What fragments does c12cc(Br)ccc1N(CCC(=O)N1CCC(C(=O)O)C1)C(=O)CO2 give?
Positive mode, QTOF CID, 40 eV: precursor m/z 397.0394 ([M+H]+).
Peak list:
Dominant (over 30%): m/z 211.971 [C8H7BrNO+]	239.966 [C9H7BrNO2+]
Intermediate (5 to 30%): m/z 203.058	281.975 [C11H9BrNO3+]
Minor (up to 5%): m/z 116.073	170.083 [C8H12NO3+]	184.959 [C7H6BrO+]
